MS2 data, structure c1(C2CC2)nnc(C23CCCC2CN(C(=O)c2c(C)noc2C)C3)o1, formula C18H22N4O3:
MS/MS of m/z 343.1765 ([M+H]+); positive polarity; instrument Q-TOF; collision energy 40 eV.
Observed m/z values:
82.029:61[C4H4NO+] 93.071:3[C7H9+] 124.040:100[C6H6NO2+] 190.111:3[C11H14N2O+] 203.119:5[C12H15N2O+] 218.130:4[C12H16N3O+] 220.145:16[C12H18N3O+] 246.125:11[C13H16N3O2+]
